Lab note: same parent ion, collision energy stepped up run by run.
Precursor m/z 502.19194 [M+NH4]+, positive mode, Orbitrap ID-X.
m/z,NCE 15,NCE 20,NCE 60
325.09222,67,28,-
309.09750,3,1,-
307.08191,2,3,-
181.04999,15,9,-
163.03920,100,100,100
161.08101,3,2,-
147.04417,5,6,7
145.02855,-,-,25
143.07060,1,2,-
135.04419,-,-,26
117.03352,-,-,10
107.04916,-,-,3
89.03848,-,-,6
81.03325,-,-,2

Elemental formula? C22H28O12
Structure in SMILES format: CC(COC1OC(COC(=O)C=Cc2ccc(O)c(O)c2)C(O)C(O)C1O)C1(O)COC(=O)C1
